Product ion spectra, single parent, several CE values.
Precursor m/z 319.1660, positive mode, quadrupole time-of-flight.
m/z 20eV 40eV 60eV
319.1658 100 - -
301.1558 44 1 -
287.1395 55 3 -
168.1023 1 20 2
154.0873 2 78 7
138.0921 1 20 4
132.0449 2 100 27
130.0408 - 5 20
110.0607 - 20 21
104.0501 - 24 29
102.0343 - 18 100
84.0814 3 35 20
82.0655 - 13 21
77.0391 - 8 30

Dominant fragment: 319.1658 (C17H23N2O4+) at low energy, 102.0343 (C7H4N+) at high energy.
Which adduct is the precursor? [M+H]+. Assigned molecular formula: C17H22N2O4. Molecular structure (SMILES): COCC1CN(C(=O)COc2ccccc2C#N)CC(C)(C)O1.
